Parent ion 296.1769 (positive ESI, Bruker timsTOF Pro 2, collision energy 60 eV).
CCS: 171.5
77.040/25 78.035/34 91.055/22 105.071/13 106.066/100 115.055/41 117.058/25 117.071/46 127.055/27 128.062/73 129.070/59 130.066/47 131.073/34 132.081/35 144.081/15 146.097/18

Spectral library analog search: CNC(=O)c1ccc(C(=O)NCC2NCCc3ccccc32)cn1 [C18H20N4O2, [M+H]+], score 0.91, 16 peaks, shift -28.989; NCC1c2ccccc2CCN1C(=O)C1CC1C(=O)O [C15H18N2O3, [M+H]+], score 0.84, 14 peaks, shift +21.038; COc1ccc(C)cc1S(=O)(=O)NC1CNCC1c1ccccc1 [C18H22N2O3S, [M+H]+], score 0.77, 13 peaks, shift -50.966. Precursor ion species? [M+H]+. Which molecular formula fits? C18H21N3O. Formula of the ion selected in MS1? C18H22N3O+. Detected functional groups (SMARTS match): amide; secondary amine; benzene ring; pyridine. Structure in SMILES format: CCc1cccnc1C(=O)NCC1NCCc2ccccc21.
